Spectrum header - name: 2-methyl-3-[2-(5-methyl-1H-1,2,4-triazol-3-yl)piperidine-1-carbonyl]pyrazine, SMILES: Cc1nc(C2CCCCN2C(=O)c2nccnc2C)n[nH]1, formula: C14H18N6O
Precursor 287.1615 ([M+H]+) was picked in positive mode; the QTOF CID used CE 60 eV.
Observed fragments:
major, above 30% of base peak: 93.045
moderate, 5-30%: 66.034, 122.071, 134.072, 96.056, 84.081, 84.056, 81.045, 97.064
minor, below 5%: 110.072, 92.049, 150.103, 121.063, 148.087, 80.049
